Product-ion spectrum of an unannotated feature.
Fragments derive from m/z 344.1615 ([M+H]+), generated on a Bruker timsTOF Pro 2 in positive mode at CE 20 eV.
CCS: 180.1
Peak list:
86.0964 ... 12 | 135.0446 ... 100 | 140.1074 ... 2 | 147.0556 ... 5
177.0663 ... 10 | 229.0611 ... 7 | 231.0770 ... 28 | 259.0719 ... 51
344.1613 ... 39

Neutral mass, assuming [M+H]+: 344.1615 - 1.0073 = 343.1542 Da.
Formula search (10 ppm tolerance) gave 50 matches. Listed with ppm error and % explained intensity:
C11H21N9O2S +1.0 ppm, 100%
C16H26NO5P -1.9 ppm, 100%
C18H21N3O4 +3.0 ppm, 100%
Rather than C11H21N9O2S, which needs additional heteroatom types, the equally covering C18H21N3O4 is selected (+3.0 ppm, RDBE 10).
Fragment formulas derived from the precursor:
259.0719 C13H11N2O4+, loss of C5H11N
231.0770 C12H11N2O3+, loss of C6H11NO
229.0611 C12H9N2O3+, loss of C6H13NO
177.0663 C9H9N2O2+, loss of C9H13NO2
147.0556 C8H7N2O+, loss of C10H15NO3
135.0446 C8H7O2+, loss of C10H15N3O2; methylenedioxybenzyl or methoxybenzoyl
86.0964 C5H12N+, loss of C13H10N2O4
We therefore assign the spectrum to CC(C)CN1CC(c2nc(Cc3ccc4c(c3)OCO4)no2)CC1=O, a compound of formula C18H21N3O4.
